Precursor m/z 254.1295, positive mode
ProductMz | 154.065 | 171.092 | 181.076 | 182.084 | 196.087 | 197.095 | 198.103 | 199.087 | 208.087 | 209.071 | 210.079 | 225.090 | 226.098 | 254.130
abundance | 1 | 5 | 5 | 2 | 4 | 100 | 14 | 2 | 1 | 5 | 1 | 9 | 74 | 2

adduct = [M+H]+
formula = C15H15N3O
groups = aniline nitrogen, benzene ring, pyridine
smiles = O(CC)c1ccc2nc3cc(N)ccc3c(N)c2c1
name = Ethacridine
instrument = Orbitrap ID-X
collision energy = 60% (normalized)
